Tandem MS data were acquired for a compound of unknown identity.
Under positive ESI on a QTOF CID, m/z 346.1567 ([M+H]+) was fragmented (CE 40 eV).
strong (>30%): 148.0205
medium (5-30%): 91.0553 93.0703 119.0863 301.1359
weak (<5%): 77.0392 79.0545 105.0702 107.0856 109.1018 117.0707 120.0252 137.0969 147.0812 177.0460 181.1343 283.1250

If [M+H]+ is correct, the neutral compound is 346.1567 - 1.0073 = 345.1494 Da.
formula_candidates=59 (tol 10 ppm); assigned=C18H20FN3O3; error=+1.6 ppm; rdbe=10
Candidate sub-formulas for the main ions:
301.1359 C17H18FN2O2+, loss of formamide (or NH3 + CO) (CH3NO)
177.0460 C9H6FN2O+, loss of C9H15NO2
148.0205 C8H3FNO+, loss of C10H18N2O2
120.0252 C7H3FN+, loss of C11H18N2O3
93.0703 C7H9+, loss of C11H12FN3O3
Fragments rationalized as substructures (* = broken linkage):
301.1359 *C1CCC(C2CCN(C(=O)c3ccc(F)c(C#N)c3)CC2)O1
148.0205 *C(=O)c1ccc(F)c(C#N)c1
120.0252 *c1ccc(F)c(C#N)c1
Solution: (2R,5S)-5-[1-(3-cyano-4-fluorobenzoyl)piperidin-4-yl]oxolane-2-carboxamide (C18H20FN3O3), SMILES N#Cc1cc(C(=O)N2CCC(C3CCC(C(N)=O)O3)CC2)ccc1F.
